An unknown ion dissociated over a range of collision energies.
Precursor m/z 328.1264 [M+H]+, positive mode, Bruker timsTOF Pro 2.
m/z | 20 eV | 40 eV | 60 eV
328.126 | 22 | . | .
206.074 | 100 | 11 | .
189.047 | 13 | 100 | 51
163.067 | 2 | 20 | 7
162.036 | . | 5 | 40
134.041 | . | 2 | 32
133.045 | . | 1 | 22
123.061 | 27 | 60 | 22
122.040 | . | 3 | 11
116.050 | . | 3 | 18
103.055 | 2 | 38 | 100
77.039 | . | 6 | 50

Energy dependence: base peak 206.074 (C10H9FN3O+) at low CE -> 103.055 (C8H7+) at high CE.
Question: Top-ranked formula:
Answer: C18H15F2N3O
Question: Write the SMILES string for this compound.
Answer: CC(NC(=O)c1c[nH]nc1-c1ccccc1F)c1cccc(F)c1
Question: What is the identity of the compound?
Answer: 3-(2-fluorophenyl)-N-[(1S)-1-(3-fluorophenyl)ethyl]-1H-pyrazole-4-carboxamide
